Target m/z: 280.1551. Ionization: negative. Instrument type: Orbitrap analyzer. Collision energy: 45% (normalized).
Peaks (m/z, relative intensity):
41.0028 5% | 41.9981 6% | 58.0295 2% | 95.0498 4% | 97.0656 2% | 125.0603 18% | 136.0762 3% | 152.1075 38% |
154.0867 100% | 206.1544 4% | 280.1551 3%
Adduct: [M-H]-
Neutral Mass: 281.1627
Precursor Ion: C15H22NO4-
Fragments: 154.0867 C8H12NO2-; 152.1075 C9H14NO-; 125.0603 C7H9O2-; 41.9981 CNO-; 41.0028 C2HO-
Diagnostic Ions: 41.9981 = cyanate
Formula: C15H23NO4
Rdbe: 5
Groups: carboxylic acid, amide, piperidine
Smiles: O=C(O)C1CC12CCN(C(=O)CCC1CCCO1)CC2
